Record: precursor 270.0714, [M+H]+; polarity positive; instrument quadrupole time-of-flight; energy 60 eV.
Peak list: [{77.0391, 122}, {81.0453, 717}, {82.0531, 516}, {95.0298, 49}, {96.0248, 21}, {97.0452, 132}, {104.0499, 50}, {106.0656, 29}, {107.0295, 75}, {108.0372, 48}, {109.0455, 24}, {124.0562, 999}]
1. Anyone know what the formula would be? C11H12FN3O2S
2. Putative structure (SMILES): c1c(S(=O)(=O)Nc2ccc(F)cc2C)cnn1C
